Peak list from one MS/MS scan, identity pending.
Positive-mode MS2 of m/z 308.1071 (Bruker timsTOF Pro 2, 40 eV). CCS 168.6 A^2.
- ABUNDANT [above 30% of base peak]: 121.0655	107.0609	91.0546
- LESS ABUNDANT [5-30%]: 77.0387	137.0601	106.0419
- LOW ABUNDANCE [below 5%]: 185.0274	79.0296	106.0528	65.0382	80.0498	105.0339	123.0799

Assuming [M+H]+, subtracting the adduct gives 308.1071 - 1.0073 = 307.0998 Da for the neutral.
Of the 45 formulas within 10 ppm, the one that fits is C14H17N3O3S (+2.5 ppm, RDBE 8).
The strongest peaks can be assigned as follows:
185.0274 C8H9O3S+, loss of C6H9N3
121.0655 C8H9O+, loss of C6H9N3O2S
107.0609 C6H7N2+, loss of C8H11NO3S
91.0546 C7H7+, loss of C7H11N3O3S
79.0296 C4H3N2+, loss of C10H15NO3S
77.0387 C6H5+, loss of C8H13N3O3S; phenyl
Explained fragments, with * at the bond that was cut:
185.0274 *S(=O)(=O)c1ccc(OC)cc1C
121.0655 *c1ccc(OC)cc1C
107.0609 *C(C)c1cnccn1
91.0546 *c1ccc(*)c(C)c1
All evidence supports C14H17N3O3S with the connectivity COc1ccc(S(=O)(=O)NC(C)c2cnccn2)c(C)c1.
